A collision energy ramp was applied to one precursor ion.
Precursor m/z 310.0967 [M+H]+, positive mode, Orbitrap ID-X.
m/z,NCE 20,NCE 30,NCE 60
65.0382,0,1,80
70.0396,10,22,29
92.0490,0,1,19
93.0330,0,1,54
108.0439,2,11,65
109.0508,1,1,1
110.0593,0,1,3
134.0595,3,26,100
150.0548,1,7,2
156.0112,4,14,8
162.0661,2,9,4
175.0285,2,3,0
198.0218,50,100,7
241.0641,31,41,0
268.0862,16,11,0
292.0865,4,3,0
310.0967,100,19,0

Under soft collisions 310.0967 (C12H16N5O3S+) leads; under hard collisions 134.0595 (C8H8NO+) leads.
- Peak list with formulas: 268.0862 C10H14N5O2S+; 241.0641 C10H13N2O3S+; 198.0218 C8H8NO3S+; 156.0112 C6H6NO2S+; 134.0595 C8H8NO+; 92.0490 C6H6N+; 70.0396 C2H4N3+
- Molecular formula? C12H15N5O3S
- Can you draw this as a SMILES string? CC(=O)Nc1ccc(S(=O)(=O)NCCn2cncn2)cc1
